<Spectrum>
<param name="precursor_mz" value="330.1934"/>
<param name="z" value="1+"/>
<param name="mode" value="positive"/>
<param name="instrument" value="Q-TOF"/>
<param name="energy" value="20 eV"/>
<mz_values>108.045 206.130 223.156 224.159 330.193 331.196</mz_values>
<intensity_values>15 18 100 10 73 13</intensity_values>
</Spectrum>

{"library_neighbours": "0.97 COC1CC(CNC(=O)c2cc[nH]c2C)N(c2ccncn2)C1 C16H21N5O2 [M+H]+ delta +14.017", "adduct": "[M+H]+", "candidate_formulas": "C17H23N5O2 (+2.9 ppm), C12H29FN3O4P (-5.6 ppm), C22H23N3 (-9.3 ppm); 25 CHNOPSFCl formulas within 10 ppm", "formula": "C17H23N5O2", "groups": "amide, methoxy, pyrrolidine, pyrimidine", "smiles": "COC1CC(CNC(=O)c2c[nH]cc2C)N(c2cc(C)ncn2)C1", "name": "N-{[(2S,4S)-4-methoxy-1-(6-methylpyrimidin-4-yl)pyrrolidin-2-yl]methyl}-4-methyl-1H-pyrrole-3-carboxamide"}
